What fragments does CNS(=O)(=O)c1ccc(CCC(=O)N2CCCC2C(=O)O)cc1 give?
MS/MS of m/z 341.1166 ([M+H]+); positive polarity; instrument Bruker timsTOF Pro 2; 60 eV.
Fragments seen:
big peaks [above 30% of base peak]: m/z 70.066	103.055	119.073	120.081	133.066	134.097
mid-size peaks [5-30%]: m/z 79.055	116.071
CCS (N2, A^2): 166.1
